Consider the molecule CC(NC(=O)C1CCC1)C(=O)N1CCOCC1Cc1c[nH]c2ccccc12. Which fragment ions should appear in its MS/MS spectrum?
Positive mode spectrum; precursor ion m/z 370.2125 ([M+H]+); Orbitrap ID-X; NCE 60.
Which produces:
m/z 44.0493 226 "C2H6N+" | 55.0540 222 "C4H7+" | 58.0649 51 "C3H8N+" | 83.0488 39 "C5H7O+" | 86.0597 1000 "C4H8NO+" | 126.0910 23 "C7H12NO+" | 130.0648 68 "C9H8N+" | 132.0804 147 "C9H10N+"
